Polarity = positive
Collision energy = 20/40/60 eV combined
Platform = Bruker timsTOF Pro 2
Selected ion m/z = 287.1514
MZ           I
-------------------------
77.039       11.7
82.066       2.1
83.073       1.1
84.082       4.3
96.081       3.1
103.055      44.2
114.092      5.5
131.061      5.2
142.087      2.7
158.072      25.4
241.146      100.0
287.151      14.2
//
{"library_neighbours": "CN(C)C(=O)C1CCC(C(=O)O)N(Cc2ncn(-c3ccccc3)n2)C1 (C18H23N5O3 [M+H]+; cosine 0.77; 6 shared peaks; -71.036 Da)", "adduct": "[M+H]+", "neutral_mass": "286.1430", "candidate_formulas": "C14H23ClN2O2 (-2.4 ppm), C15H18N4O2 (+4.0 ppm), C7H23ClN8S (-4.8 ppm), C12H22ClF3N2 (+6.2 ppm), C10H19ClN8 (+7.0 ppm); 23 CHNOPSFCl formulas within 10 ppm", "formula": "C15H18N4O2", "fragments": "241.146 C14H17N4+; 158.072 C9H8N3+; 77.039 C6H5+", "diagnostic_ions": "77.039 = phenyl", "name": "2-methyl-1-[(1-phenyl-1H-1,2,4-triazol-3-yl)methyl]pyrrolidine-2-carboxylic acid", "smiles": "CC1(C(=O)O)CCCN1Cc1ncn(-c2ccccc2)n1"}
